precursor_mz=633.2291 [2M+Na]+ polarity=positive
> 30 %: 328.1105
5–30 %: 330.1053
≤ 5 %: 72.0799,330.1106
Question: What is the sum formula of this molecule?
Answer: C15H19N3O2S
Question: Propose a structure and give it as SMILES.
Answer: Cc1ccccc1-c1noc(CSCC(=O)NC(C)C)n1
Question: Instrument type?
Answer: Bruker timsTOF Pro 2
Question: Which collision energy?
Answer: stepped 20/40/60 eV
Question: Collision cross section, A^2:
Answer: 234.8
